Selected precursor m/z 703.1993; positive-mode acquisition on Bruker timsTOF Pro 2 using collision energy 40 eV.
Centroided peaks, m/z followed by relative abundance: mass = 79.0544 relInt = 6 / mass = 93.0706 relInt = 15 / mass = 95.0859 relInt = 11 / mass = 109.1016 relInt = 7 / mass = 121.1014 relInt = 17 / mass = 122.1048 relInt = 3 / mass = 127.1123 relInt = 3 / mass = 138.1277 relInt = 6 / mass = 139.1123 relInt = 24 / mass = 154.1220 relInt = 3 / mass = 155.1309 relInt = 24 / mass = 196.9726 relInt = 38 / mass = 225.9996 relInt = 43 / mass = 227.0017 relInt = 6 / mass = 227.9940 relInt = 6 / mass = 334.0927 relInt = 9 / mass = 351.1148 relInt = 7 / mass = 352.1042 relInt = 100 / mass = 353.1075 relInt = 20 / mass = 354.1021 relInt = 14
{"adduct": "[2M+H]+", "neutral_mass": "351.0963", "formula": "C17H21NO3S2", "smiles": "O=S(=O)(NCC1CCOC2(CCC2)C1)c1csc2ccccc12", "name": "N-({5-oxaspiro[3.5]nonan-8-yl}methyl)-1-benzothiophene-3-sulfonamide"}
